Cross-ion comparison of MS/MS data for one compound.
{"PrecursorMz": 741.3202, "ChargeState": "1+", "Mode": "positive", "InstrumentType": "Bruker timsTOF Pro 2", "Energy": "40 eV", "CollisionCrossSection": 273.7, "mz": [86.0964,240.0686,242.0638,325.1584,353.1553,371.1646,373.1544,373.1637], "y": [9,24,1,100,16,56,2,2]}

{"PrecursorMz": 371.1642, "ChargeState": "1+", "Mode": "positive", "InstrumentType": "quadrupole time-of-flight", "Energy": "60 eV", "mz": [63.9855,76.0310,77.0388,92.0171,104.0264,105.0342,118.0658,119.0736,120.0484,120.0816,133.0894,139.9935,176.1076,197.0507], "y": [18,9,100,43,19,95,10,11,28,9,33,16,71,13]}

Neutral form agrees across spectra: 370.1565 from 741.3202 as [2M+H]+; 370.1569 from 371.1642 as [M+H]+.
- Molecular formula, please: C17H26N2O5S
- Peak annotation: from the [2M+H]+ precursor, 325.1584 C16H25N2O3S+; 240.0686 C11H14NO3S+; 86.0964 C5H12N+
- 2D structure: N(C(=O)c1ccc(S(=O)(=O)N(CC)CC)cc1)C(C(=O)O)C(C)(C)C
